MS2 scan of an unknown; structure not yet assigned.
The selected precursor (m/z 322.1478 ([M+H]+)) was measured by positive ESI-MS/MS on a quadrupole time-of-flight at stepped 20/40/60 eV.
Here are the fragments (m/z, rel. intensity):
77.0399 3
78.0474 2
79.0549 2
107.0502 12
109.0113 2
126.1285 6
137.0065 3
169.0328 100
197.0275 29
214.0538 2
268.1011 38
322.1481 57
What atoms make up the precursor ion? C17H24NO3S+. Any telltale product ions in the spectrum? 77.0399 = phenyl. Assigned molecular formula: C17H23NO3S. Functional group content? amide; benzene ring. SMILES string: CS(=O)(=O)c1ccccc1CC(=O)N(CC1CC1)C1CCC1. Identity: N-cyclobutyl-N-(cyclopropylmethyl)-2-(2-methanesulfonylphenyl)acetamide.
